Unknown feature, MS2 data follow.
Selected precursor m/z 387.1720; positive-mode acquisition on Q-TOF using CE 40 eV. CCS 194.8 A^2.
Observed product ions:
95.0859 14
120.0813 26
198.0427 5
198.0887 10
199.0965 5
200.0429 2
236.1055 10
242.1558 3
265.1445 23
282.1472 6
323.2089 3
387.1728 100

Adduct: [M+Na]+
Deduce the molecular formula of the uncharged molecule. C19H28N2O3S
SMILES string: CC(C)NS(=O)(=O)Cc1ccccc1CNC(=O)C1CC2CCC1C2
